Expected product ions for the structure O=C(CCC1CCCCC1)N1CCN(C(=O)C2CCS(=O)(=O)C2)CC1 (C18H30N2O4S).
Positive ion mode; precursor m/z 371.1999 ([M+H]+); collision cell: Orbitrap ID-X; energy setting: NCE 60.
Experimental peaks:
(129.0001 25), (121.1008 51), (93.0695 92), (87.0913 100), (79.0538 86), (69.0695 23), (67.0539 32), (55.0540 28)
